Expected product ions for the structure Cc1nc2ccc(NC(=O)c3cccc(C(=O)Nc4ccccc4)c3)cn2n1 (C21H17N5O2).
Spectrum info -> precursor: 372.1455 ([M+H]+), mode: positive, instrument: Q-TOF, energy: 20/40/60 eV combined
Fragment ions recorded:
-----
> (372.1474,100)
> (279.0886,57)
> (251.0938,24)
> (170.0611,17)
> (224.0749,11)
> (185.0357,4)
> (150.0670,4)
> (210.0667,3)
> (148.0752,3)
> (182.0675,3)
> (175.0624,3)
> (104.0268,3)
> (155.0608,3)
-----
